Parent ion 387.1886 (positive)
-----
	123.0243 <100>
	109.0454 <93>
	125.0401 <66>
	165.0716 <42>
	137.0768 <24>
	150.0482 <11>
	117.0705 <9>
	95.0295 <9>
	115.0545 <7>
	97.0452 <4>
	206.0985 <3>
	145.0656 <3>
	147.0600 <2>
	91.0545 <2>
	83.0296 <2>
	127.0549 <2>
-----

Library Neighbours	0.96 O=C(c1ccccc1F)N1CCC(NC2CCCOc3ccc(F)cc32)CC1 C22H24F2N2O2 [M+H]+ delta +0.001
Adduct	[M+H]+
Neutral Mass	386.1806
Formula	C22H24F2N2O2
Precursor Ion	C22H25F2N2O2+
Fragments	125.0401 C7H6FO+; 123.0243 C7H4FO+; 115.0545 C9H7+; 97.0452 C6H6F+; 95.0295 C6H4F+
Diagnostic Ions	91.0545 = benzyl/tropylium
Smiles	O=C(c1ccccc1F)N1CCC(NC2CCCOc3cc(F)ccc32)CC1
Name	N-(8-fluoro-2,3,4,5-tetrahydro-1-benzoxepin-5-yl)-1-(2-fluorobenzoyl)piperidin-4-amine
Instrument	Bruker timsTOF Pro 2
Collision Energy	60 eV
Ccs	186.5
